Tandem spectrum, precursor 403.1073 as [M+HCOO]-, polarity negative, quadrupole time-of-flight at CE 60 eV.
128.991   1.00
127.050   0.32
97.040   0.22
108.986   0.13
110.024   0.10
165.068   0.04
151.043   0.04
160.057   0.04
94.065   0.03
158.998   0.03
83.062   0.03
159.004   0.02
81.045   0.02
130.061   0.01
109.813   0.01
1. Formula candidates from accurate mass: C16H20ClFN2O4 (-1.3 ppm), C9H19F5N4O3S (-2.0 ppm), C9H17ClF2N8O3 (+3.0 ppm), C11H16FN8O3P (+6.7 ppm); 105 CHNOPSFCl formulas within 10 ppm
2. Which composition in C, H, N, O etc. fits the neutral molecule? C16H20ClFN2O4
3. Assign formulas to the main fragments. 128.991 C6H3ClF-, 127.050 C5H7N2O2-, 97.040 C4H5N2O-
4. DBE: 7
5. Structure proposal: COC(=O)CNC(=O)C(C)NC1CCOC1c1ccc(Cl)c(F)c1
6. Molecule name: rac-methyl 2-(2-{[(2R,3S)-2-(4-chloro-3-fluorophenyl)oxolan-3-yl]amino}propanamido)acetate
